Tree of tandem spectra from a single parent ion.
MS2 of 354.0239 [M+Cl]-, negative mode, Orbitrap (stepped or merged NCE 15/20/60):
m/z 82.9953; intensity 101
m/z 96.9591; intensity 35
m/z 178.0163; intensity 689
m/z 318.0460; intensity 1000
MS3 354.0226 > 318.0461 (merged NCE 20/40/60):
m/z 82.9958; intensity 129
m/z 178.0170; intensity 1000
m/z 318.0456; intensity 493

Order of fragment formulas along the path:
C15H14Cl2N3OS- -(ClH)-> C15H13ClN3OS-
1. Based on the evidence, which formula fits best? C15H14ClN3OS
2. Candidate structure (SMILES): OC(CCNc1ncnc2ccc(Cl)cc12)c1ccsc1
